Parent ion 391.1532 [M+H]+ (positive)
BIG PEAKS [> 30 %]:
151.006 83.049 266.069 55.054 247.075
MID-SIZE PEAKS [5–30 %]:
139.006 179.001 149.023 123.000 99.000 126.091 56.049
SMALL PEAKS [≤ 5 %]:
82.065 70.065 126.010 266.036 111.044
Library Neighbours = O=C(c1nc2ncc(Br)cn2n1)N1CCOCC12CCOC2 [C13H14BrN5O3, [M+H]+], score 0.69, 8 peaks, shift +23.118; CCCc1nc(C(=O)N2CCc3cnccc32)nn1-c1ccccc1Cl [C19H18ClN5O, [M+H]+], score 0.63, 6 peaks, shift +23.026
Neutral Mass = 390.1459
Formula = C19H23ClN4O3
Fragments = 247.075 C12H12ClN4+, 126.091 C7H12NO+, 83.049 C5H7O+, 56.049 C3H6N+, 55.054 C4H7+
Groups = amide, benzene ring, morpholine, aryl chloride
Smiles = C12(CCOC1)COCCN2C(=O)c1nc(CCC)n(-c2ccccc2Cl)n1
Instrument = Orbitrap ID-X
Collision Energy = NCE 60%
